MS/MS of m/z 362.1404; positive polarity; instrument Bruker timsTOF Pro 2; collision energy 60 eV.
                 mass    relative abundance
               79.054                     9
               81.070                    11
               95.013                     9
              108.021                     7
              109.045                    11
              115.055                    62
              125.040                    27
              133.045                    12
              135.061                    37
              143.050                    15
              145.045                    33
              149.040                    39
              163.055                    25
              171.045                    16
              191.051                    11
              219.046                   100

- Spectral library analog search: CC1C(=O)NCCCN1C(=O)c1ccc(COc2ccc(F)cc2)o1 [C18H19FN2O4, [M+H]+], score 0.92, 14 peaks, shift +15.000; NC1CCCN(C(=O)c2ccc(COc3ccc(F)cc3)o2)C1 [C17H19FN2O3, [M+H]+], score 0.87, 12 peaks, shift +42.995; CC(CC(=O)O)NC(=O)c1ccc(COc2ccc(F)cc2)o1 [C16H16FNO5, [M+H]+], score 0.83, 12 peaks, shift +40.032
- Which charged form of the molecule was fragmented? [M+H]+
- Neutral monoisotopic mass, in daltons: 361.1326
- Formulas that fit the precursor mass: C10H22F3N7S2 (+0.3 ppm), C19H20FNO5 (+1.6 ppm), C14H24ClN5O2S (-2.2 ppm), C11H21F2N3O8 (+9.6 ppm); 83 CHNOPSFCl formulas within 10 ppm
- What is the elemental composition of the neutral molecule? C19H20FNO5
- Which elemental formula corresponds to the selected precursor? C19H21FNO5+
- Putative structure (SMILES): o1c(COc2ccc(F)cc2)ccc1C(=O)NCC1(C(=O)O)CCCC1
- Name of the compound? 1-[({5-[(4-fluorophenoxy)methyl]furan-2-yl}formamido)methyl]cyclopentane-1-carboxylic acid
